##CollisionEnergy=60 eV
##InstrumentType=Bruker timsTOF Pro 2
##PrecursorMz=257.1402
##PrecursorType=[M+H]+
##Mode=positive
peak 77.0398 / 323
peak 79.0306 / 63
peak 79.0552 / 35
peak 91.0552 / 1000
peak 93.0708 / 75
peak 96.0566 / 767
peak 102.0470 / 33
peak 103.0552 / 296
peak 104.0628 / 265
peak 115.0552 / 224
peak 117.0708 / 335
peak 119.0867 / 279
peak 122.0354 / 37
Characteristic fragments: 91.0552 = benzyl/tropylium, 77.0398 = phenyl. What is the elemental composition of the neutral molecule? C14H16N4O. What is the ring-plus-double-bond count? 9. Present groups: urea, benzene ring. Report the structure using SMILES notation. Cc1ccccc1C(C)NC(=O)Nc1cccnn1.
